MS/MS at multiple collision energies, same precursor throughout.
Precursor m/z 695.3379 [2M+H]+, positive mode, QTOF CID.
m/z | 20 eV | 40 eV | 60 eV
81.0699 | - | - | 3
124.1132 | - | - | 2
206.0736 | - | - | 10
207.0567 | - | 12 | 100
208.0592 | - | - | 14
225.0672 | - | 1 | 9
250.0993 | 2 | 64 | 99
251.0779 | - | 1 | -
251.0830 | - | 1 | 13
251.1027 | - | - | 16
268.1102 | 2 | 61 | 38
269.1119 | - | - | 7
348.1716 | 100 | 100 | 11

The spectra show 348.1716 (C18H23FN3O3+) as the strongest signal at low energy, with 207.0567 (C10H8FN2O2+) taking its place at high energy.
Fragments	348.1716 C18H23FN3O3+, 251.0830 C12H12FN2O3+, 207.0567 C10H8FN2O2+
Formula	C18H22FN3O3
Smiles	O=C1NCCN1c1ccc(F)c(C(=O)N2CCOCC23CCCC3)c1
